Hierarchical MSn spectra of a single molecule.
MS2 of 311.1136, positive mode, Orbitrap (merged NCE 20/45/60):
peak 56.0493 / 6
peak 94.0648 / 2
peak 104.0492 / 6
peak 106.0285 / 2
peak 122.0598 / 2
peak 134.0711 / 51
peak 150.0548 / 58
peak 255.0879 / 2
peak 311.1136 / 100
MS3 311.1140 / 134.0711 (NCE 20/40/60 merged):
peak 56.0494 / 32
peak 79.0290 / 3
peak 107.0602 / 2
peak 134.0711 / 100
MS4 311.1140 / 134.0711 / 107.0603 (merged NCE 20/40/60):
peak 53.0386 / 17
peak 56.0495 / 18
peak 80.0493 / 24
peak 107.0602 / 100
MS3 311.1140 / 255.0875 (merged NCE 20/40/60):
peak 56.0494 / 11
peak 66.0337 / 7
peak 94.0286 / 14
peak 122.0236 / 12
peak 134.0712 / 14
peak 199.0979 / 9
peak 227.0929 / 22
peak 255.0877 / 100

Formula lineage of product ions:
C16H15N4O3+, minus C9H7NO3 gives C7H8N3+, minus CHN gives C6H7N2+
C16H15N4O3+, minus C3H4O gives C13H11N4O2+
adduct	[M+H]+
formula	C16H14N4O3
smiles	Cc1cn2nc(C(=O)Nc3ccc4c(c3)OCCO4)ccc2n1
